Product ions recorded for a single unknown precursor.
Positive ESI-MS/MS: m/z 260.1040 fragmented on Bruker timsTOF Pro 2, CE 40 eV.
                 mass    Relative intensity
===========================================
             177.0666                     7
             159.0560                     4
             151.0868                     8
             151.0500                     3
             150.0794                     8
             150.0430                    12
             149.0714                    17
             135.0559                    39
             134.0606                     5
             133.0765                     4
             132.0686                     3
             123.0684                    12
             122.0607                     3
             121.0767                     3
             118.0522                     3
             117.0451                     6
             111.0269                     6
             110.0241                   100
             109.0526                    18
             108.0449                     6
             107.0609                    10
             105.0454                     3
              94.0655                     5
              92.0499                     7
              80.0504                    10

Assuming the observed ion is [M+H]+, M is 260.1040 - 1.0073 = 259.0967 Da.
Q: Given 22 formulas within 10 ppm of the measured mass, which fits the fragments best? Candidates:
C10H14FN3O4 -0.4 ppm, 85%
C13H13N3O3 +4.0 ppm, 90%
C7H14N7O2P +8.0 ppm, 86%
C10H17N3O3S -9.0 ppm, 87%
C8H11F2N7O -10.0 ppm, 53%
Selected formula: C13H13N3O3 (error +4.0 ppm, RDBE 9).
Main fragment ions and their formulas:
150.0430 C7H6N2O2+, loss of C6H8NO
149.0714 C8H9N2O+, loss of C5H5NO2
135.0559 C7H7N2O+, loss of C6H7NO2
123.0684 C7H9NO+, loss of C6H5N2O2
110.0241 C5H4NO2+, loss of C8H10N2O
109.0526 C6H7NO+, loss of C7H7N2O2
107.0609 C6H7N2+, loss of C7H7NO3
Proposed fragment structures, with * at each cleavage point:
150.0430 *CCN(*)C(=O)c1cc(C)on1
149.0714 *N1CCOc2ncc(C)cc21
135.0559 *c1cnc2c(c1)N(*)CCO2
123.0684 *COc1ncc(C)cc1*
Note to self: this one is c1(C)cnc2c(c1)N(C(=O)c1cc(C)on1)CCO2, C13H13N3O3.
